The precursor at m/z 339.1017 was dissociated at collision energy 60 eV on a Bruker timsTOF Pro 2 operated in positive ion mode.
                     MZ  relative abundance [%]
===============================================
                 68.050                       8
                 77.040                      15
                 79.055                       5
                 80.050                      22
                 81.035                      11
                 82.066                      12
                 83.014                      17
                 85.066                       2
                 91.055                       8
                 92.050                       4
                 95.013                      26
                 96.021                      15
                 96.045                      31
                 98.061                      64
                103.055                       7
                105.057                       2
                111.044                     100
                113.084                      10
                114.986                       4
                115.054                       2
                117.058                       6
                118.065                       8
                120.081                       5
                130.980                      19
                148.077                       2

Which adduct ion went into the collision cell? [M+H]+
Mass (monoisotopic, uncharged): 338.0936
Calculated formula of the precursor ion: C15H19N2O5S+
Fragment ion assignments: 130.980 C4H3O3S+, 111.044 C6H7O2+, 98.061 C5H8NO+, 96.045 C5H6NO+, 80.050 C5H6N+
Suggest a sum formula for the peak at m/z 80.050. C5H6N+
Which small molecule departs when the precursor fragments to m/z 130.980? C11H16N2O2
Based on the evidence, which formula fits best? C15H18N2O5S
What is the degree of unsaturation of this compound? 8
Structural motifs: methoxy; sulfonamide; pyridine; pyrrolidine; furan
Enter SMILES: COC1CC(COc2cccnc2)N(S(=O)(=O)c2ccco2)C1
